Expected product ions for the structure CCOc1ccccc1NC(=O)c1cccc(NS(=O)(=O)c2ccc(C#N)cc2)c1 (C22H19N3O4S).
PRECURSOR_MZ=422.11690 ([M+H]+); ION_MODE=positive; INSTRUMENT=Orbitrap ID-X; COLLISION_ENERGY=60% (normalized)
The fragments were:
>30%: 91.04125 / 119.03619 / 150.00044
5-30%: 130.03961 / 165.99551 / 285.03360
<5%: 90.03338 / 92.02526
